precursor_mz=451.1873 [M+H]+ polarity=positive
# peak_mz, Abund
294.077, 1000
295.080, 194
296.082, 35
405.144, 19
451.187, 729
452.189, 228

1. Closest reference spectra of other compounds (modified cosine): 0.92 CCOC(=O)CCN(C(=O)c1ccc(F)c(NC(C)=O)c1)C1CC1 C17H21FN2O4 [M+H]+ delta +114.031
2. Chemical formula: C25H26N2O6
3. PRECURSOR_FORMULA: C25H27N2O6+
4. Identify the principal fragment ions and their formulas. 294.077 C17H12NO4+
5. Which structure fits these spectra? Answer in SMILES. CCOC(=O)C1CCCN(C(=O)c2cc(CN3C(=O)c4ccccc4C3=O)ccc2OC)C1
6. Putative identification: ethyl 1-{5-[(1,3-dioxo-2,3-dihydro-1H-isoindol-2-yl)methyl]-2-methoxybenzoyl}piperidine-3-carboxylate
7. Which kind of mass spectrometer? Bruker timsTOF Pro 2
8. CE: 20 eV
9. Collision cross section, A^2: 204.4
